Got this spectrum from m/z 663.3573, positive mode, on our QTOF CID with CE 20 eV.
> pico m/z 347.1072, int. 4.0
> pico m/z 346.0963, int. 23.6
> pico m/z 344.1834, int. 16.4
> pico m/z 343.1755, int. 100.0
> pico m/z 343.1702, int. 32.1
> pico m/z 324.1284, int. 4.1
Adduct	[2M+Na]+
Neutral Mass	320.1848
Formula	C16H24N4O3
